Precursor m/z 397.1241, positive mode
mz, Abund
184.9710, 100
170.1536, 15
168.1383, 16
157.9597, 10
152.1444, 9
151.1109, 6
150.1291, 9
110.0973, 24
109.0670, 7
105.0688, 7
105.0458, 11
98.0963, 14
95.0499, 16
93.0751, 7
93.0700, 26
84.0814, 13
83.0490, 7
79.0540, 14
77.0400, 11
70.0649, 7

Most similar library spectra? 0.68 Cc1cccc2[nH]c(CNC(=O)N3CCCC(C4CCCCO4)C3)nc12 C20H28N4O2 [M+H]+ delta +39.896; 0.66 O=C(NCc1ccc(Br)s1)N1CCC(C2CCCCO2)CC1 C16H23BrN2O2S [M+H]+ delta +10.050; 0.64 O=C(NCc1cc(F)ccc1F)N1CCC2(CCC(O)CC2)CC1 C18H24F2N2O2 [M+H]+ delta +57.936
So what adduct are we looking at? [M+H]+
Computed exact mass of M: 396.1161
Best-fit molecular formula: C17H25BrN4O2
Q: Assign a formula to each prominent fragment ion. 184.9710 C6H6BrN2+; 168.1383 C10H18NO+; 110.0973 C7H12N+; 98.0963 C6H12N+; 95.0499 C6H7O+; 93.0700 C7H9+; 84.0814 C5H10N+; 79.0540 C6H7+
Which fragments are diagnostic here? 84.0814 = tetrahydropyridinium (piperidine type)
Write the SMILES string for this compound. c1nc(C(C)NC(=O)N2CCCC(C3CCCCO3)C2)ncc1Br
Which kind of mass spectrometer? Bruker timsTOF Pro 2
Collision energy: 60 eV
CCS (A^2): 273.6
